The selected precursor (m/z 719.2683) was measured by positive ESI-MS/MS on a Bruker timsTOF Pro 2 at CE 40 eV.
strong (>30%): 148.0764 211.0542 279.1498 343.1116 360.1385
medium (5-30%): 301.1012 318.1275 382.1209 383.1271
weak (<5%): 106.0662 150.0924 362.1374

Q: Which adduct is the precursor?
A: [2M+H]+
Q: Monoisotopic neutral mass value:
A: 359.1304
Q: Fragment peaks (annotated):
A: 279.1498 C18H19N2O+, 148.0764 C9H10NO+
Q: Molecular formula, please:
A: C18H21N3O3S
Q: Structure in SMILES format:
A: CC(=O)Nc1cccc(CN2CCCc3ccc(S(N)(=O)=O)cc32)c1
